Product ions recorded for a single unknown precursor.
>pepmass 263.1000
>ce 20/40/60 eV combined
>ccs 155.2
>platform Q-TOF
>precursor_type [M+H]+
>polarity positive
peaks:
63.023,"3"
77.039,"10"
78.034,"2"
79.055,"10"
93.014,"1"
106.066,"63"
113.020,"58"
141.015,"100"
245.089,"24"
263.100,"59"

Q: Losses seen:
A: H2O (water) to 245.089
Q: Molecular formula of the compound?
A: C14H12F2N2O
Q: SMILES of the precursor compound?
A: Cc1cccnc1CNC(=O)c1ccc(F)cc1F
Q: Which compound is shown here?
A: 2,4-difluoro-N-[(3-methylpyridin-2-yl)methyl]benzamide
